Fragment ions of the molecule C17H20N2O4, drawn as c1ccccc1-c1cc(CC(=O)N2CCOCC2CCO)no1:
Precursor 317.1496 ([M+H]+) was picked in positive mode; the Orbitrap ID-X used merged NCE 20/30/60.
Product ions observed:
m/z 299.139 (I 46), m/z 154.050 (I 74)
m/z 132.102 (I 39), m/z 130.065 (I 22)
m/z 126.055 (I 100), m/z 114.091 (I 35)
m/z 114.055 (I 65), m/z 105.034 (I 43)
m/z 103.054 (I 21), m/z 86.060 (I 44)
m/z 43.018 (I 18)
